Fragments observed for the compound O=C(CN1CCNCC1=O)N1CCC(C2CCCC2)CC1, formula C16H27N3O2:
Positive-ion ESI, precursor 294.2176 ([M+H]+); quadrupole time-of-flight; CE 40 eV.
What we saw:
# Product m/z	Int.	assignment
85.076	1.00	C4H9N2+
154.159	0.32	C10H20N+
113.071	0.19	C5H9N2O+
141.066	0.14	C6H9N2O2+
